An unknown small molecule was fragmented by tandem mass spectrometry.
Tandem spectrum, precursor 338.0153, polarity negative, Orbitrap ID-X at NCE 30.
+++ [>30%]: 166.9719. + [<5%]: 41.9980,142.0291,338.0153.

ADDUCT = [M-H]-
FORMULA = C17H10ClN3OS
SMILES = N#Cc1ccc(C=NNC(=O)c2sc3ccccc3c2Cl)cc1
